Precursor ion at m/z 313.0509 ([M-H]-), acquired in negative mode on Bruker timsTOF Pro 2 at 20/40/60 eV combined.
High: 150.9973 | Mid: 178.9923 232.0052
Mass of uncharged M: 314.0586
Provide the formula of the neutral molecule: C13H10N6O2S
Formula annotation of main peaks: 232.0052 C9H4N4O2S-, 150.9973 C6H3N2OS-
Seeing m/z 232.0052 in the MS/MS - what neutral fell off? C4H5N2
Any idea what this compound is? 3-({3-[(1H-pyrazol-1-yl)methyl]-1,2,4-oxadiazol-5-yl}methyl)-3H,4H-thieno[2,3-d]pyrimidin-4-one
2D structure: O=c1c2ccsc2ncn1Cc1nc(Cn2cccn2)no1
